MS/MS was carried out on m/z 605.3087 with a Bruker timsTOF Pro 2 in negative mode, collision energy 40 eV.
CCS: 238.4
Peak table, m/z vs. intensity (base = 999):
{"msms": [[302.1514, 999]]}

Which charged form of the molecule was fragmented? [2M-H]-
Give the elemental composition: C16H21N3O3
Fragmentation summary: 302.1514 C16H20N3O3-
